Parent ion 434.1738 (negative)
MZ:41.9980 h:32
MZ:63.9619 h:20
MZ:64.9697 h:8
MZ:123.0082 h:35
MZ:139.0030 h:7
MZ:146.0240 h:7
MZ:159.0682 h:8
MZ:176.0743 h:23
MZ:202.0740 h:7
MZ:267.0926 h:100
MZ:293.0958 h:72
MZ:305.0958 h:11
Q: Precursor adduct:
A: [M-H]-
Q: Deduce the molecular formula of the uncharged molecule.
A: C21H29N3O5S
Q: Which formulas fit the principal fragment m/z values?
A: 305.0958 C15H17N2O3S-; 293.0958 C14H17N2O3S-; 176.0743 C7H14NO2S-; 63.9619 O2S-; 41.9980 CNO-
Q: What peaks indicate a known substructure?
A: 41.9980 = cyanate
Q: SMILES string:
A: CCc1noc(NC(C)=O)c1-c1ccc(OC)c(S(=O)(=O)NC2CCCCCC2)c1
Q: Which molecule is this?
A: N-{4-[3-(CYCLOHEPTYLSULFAMOYL)-4-METHOXYPHENYL]-3-ETHYL-1,2-OXAZOL-5-YL}ACETAMIDE
Q: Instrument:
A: Orbitrap ID-X
Q: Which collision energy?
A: NCE 60
